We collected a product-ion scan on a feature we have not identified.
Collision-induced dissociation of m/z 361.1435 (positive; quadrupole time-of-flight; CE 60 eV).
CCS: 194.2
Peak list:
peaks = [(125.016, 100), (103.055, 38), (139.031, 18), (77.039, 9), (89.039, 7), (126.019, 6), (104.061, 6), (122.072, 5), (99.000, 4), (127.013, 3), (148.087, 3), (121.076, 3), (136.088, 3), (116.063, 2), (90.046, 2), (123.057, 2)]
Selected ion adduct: [M+H]+
Proposed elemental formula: C18H21ClN4O2
Enter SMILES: c1(C(CCO)NCc2cc(-c3cnn(C)c3C)no2)ccc(Cl)cc1
